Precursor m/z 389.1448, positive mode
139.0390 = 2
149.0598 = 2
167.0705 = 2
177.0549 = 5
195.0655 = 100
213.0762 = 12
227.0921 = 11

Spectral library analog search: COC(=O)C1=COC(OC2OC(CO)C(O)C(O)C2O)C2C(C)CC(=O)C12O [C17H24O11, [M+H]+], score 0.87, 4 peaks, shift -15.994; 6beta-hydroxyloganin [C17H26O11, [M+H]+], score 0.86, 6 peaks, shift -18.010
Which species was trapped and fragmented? [M+H]+
Neutral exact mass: 388.1369
Which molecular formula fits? C17H24O10
What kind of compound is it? Lipids and lipid-like molecules > Prenol lipids > Terpene glycosides
Structure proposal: COC(=O)C1=COC(OC2OC(CO)C(O)C(O)C2O)C2C(C)CC(=O)C12
Title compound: Verbenalin
In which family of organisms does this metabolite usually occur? Verbenaceae
MS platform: Orbitrap ID-X
Collision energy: NCE 20
